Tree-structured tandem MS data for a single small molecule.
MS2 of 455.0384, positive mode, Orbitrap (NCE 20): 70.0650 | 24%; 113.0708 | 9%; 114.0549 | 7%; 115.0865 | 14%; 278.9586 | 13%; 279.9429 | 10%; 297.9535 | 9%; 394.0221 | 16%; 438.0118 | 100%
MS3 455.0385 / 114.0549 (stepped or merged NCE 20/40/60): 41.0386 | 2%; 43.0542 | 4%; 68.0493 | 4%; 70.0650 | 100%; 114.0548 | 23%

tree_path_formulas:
C17H20BrN4O4S+, minus C12H12BrN3O2S gives C5H8NO2+
1. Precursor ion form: [M+H]+
2. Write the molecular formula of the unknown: C17H19BrN4O4S
3. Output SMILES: C(CCCNC(N)=O)(NC(=O)Cc1csc(-c2cccc(Br)c2)n1)C(=O)O
